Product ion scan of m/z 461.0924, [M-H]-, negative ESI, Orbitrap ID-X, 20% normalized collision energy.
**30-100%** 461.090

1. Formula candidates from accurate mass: C23H18N4O5S (-0.2 ppm), C14H20FN8O5PS (-0.5 ppm), C22H22O9S (+2.6 ppm), C13H25F3O12S (-4.8 ppm), C15H28ClF4O5PS (-5.0 ppm); 200 CHNOPSFCl formulas within 5 ppm
2. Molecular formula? C23H18N4O5S
3. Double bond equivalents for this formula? 17
